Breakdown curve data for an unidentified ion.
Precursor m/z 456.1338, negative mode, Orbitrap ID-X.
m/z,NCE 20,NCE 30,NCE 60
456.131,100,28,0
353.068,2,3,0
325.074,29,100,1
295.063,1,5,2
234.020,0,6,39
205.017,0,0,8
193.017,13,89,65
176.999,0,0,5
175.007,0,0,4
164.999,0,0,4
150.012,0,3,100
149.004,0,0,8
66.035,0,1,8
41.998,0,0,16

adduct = [M-H]-
fragments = 325.074 C18H14ClN2O2-; 193.017 C9H6ClN2O-; 150.012 C8H5ClN-; 41.998 CNO-
formula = C23H24ClN3O5
smiles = O=C(NC(Cc1ccccc1)C(O)C(=O)N1CC(O)C(O)C1)c1cc2cc(Cl)ccc2[nH]1
name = Ingliforib
